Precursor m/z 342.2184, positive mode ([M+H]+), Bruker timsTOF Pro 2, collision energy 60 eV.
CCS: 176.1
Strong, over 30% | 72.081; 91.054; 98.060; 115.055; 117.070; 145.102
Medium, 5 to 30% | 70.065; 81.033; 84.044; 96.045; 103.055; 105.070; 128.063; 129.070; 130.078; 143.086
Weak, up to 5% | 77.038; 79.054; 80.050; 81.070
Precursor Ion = C20H28N3O2+
Diagnostic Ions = 91.054 = benzyl/tropylium, 70.065 = pyrrolinium (proline/pyrrolidine immonium)
Formula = C20H27N3O2
Name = 1-[(1-cyclopropyl-5-oxopyrrolidin-3-yl)methyl]-3-[2-(2,3-dihydro-1H-inden-2-yl)ethyl]urea
Smiles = c1ccc2c(c1)CC(CCNC(=O)NCC1CC(=O)N(C3CC3)C1)C2
